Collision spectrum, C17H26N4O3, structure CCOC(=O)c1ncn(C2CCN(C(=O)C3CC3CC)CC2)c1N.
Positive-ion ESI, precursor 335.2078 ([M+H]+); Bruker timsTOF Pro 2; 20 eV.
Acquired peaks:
mz=97.0655 int=4; mz=180.1392 int=13; mz=289.1664 int=100; mz=307.1775 int=7; mz=335.2079 int=31
Ion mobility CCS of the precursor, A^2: 188.2
